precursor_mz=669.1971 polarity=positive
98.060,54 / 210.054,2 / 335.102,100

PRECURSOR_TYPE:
[2M+H]+
Provide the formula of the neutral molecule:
C14H14F4N2O3
Predicted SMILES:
C1CCC(C(=O)Nc2ccc(F)cc2OCC(F)(F)F)NC1=O
Which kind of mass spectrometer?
Bruker timsTOF Pro 2
Which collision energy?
20/40/60 eV combined
Collision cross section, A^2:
227.8
